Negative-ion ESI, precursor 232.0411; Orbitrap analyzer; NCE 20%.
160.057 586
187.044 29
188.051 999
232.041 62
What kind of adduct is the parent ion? [M-H]-. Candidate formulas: C8H7N7S (+0.1 ppm), C9H13Cl2N3 (-1.2 ppm), C12H8FNO3 (-1.9 ppm), C7H8F5NO2 (+3.7 ppm); 8 CHNOPSFCl formulas within 5 ppm. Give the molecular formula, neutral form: C12H8FNO3. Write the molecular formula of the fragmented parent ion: C12H7FNO3-. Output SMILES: O=C(O)c1ccc(=O)n(-c2cccc(F)c2)c1. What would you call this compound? 1-(3-fluorophenyl)-6-oxo-1,6-dihydropyridine-3-carboxylic acid.
